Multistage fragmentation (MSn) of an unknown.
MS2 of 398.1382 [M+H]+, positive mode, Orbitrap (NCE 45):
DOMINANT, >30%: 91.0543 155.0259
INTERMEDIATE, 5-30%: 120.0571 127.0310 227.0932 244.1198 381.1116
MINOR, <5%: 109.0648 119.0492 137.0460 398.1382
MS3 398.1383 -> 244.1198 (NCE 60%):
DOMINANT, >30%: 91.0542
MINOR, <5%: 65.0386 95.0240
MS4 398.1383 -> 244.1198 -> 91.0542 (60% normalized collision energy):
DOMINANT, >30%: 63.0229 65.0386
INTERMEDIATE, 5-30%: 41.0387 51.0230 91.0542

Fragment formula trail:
C20H21ClN5O2+ -(C8H7ClO)-> C12H14N5O+ -(C5H7N5O)-> C7H7+
Question: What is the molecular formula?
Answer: C20H20ClN5O2
Question: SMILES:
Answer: NC(=O)c1cnc(NCCc2ccc(O)c(Cl)c2)nc1NCc1ccccc1
